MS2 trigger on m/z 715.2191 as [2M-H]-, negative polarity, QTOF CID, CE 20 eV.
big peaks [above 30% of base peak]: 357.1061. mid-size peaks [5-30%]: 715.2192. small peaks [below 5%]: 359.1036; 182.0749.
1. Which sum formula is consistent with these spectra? C14H22N4O3S2
2. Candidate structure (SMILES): O=C(Nc1nnc(C2CCCCC2)s1)NC1CCS(=O)(=O)CC1
